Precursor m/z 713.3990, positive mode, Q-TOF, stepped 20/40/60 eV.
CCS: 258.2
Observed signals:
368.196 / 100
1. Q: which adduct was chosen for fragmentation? [2M+Na]+
2. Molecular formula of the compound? C19H27N3O3
3. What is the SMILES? CC(C)C(O)C(C)(C)CNC(=O)NCc1coc(-c2ccccc2)n1
